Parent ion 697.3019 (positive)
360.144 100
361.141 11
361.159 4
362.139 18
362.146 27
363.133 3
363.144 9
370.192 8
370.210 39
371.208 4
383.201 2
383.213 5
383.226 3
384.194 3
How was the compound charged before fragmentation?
[2M+Na]+
Which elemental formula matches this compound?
C17H24ClN3O2
Note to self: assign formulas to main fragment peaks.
360.144 C17H24ClN3NaO2+
MS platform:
Bruker timsTOF Pro 2
CE:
20 eV
CCS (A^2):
262.8
